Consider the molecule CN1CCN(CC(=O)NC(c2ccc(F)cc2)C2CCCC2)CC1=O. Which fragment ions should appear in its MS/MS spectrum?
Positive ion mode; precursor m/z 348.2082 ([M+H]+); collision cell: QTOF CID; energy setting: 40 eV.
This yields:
177.108:3 144.114:4 135.061:4 127.087:6 109.046:100 101.072:2 99.093:10
Ion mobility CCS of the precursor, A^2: 193.4
